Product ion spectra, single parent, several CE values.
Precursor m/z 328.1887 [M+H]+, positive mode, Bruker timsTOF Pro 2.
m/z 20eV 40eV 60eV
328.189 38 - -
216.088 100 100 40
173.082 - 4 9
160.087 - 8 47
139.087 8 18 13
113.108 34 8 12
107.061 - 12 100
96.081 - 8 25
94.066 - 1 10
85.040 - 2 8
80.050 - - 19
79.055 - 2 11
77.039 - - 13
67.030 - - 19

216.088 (C10H10N5O+) is most intense at low collision energy but is overtaken by 107.061 (C6H7N2+) at high collision energy.
Propose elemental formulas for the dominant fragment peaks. 216.088 C10H10N5O+, 139.087 C7H11N2O+, 113.108 C6H13N2+, 107.061 C6H7N2+, 96.081 C6H10N+, 94.066 C6H8N+, 80.050 C5H6N+, 79.055 C6H7+. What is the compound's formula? C16H21N7O. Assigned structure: C12CCC(CN1)N(C(=O)Nc1ccnn1-c1nc(C)cc(C)n1)C2.
